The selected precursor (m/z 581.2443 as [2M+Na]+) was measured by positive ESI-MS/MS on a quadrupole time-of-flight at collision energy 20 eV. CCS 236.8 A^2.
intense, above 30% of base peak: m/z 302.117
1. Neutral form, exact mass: 279.1271
2. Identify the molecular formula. C15H18FNO3
3. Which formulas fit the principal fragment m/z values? 302.117 C15H18FNNaO3+
